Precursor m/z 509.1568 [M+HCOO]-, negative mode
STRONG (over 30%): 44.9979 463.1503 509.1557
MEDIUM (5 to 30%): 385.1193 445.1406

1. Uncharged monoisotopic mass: 464.1602
2. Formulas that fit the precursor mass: C24H19F3N6O (+2.9 ppm), C24H29ClO7 (-3.4 ppm), C26H25FN2O3S (+3.5 ppm); 151 CHNOPSFCl formulas within 5 ppm
3. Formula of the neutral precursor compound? C24H29ClO7
4. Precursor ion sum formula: C25H30ClO9-
5. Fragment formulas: 463.1503 C24H28ClO7-; 445.1406 C24H26ClO6-; 385.1193 C22H22ClO4-
6. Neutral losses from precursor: CH2O2 (formic acid from the adduct) to 463.1503
7. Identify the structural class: Benzenoids > Benzene and substituted derivatives
8. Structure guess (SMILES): OC1C(c2ccc(Cl)c(Cc3ccc(OCCOC4CC4)cc3)c2)OC(CO)C(O)C1O
9. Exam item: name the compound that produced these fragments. Bexagliflozin
10. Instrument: Orbitrap ID-X
11. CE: NCE 15%
